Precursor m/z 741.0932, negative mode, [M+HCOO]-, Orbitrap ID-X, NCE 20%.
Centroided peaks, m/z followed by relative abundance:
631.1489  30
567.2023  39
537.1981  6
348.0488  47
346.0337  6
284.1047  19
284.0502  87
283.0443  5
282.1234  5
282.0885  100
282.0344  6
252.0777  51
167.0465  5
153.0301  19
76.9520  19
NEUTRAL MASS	696.0953
FORMULA	C30H28N6O6S4
SMILES	CN1C(=O)C23CC4(C56CC78SSC(CO)(C(=O)N7C5Nc5ccccc56)N(C)C8=O)c5ccccc5NC4N2C(=O)C1(CO)SS3
NAME	Chaetocin
